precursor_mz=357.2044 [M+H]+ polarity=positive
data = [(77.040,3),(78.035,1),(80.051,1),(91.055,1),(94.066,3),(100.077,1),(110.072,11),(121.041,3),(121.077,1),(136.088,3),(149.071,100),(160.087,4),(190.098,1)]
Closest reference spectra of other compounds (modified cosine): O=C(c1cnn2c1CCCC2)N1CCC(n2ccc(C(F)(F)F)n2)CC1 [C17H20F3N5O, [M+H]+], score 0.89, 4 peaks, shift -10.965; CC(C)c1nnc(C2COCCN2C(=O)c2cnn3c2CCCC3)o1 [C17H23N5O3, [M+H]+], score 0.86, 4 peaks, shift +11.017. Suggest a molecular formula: C18H24N6O2. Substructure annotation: amide; methoxy; pyrrolidine; pyrazole. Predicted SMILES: COC1CC(c2nc(C3CC3)n[nH]2)N(C(=O)c2[nH]nc3c2CCCC3)C1. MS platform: Bruker timsTOF Pro 2. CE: 60 eV. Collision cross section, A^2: 189.5.
